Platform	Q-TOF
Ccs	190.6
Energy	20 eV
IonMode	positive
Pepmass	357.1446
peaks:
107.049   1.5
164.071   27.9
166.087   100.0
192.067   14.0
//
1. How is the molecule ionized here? [M+H]+
2. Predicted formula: C19H20N2O5
3. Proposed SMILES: c1cccc(OCC(=O)NCC(=O)Nc2ccc3c(c2)OCCCO3)c1
